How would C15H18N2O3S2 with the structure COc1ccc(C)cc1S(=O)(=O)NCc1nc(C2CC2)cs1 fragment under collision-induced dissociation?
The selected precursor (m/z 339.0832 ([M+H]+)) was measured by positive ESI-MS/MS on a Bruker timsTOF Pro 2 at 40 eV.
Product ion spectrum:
{"m_z": [77.040,91.055,93.070,94.066,97.011,98.019,104.050,105.058,110.006,110.019,111.027,138.038],
 "RelativeIntensity": [7,16,3,9,58,47,7,7,9,9,24,100]}
CCS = 177.7
